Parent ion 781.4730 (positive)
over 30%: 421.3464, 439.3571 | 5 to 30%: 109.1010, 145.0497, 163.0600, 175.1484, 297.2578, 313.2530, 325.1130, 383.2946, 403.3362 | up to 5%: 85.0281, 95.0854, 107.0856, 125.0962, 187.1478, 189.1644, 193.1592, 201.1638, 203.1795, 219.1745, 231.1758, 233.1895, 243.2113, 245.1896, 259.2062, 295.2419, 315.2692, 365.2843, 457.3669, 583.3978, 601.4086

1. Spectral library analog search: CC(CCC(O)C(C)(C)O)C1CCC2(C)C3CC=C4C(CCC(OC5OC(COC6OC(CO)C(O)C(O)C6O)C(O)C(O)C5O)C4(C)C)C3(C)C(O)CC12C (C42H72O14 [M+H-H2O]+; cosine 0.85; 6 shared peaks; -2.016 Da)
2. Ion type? [M+H-H2O]+
3. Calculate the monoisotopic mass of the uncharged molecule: 798.4766
4. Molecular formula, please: C42H70O14
5. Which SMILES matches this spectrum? CC(=CCCC(CO)C1CCC2(C)C3CCC4C(C)(C)C(OC5OC(CO)C(O)C(O)C5O)CC(O)C45CC35CCC12C)COC1OC(CO)C(O)C(O)C1O
6. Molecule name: (24Z)-26-(Hexopyranosyloxy)-1,21-dihydroxy-9,19-cyclolanost-24-en-3-yl hexopyranoside
7. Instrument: Orbitrap ID-X
8. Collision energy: NCE 15
